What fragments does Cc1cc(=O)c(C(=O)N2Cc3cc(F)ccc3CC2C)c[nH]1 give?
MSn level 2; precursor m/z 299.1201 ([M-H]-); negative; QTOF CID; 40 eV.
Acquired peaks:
small peaks (<5%)	135.0324 [C7H5NO2-]
mid-size peaks (5-30%)	299.1204 [C17H16FN2O2-] 133.0407 [C7H5N2O-] 136.0406 [C7H6NO2-] 281.1113 [C17H14FN2O-]
big peaks (>30%)	108.0463 107.0382 [C6H5NO-] 151.0515 [C7H7N2O2-]
Ion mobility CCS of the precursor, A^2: 172.4
